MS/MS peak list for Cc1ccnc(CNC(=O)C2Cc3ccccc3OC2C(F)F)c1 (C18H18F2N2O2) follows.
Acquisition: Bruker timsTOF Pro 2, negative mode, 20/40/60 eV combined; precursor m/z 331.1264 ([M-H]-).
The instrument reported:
115.055 6 C9H7-
117.034 4 C8H5O-
143.050 100 C10H7O-
147.057 5 C8H7N2O-
185.047 4 C11H7NO2-
249.104 6 C16H13N2O-
251.119 37 C16H15N2O-
291.114 43 C18H15N2O2-
311.120 36 C18H16FN2O2-
CCS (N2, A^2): 179.5
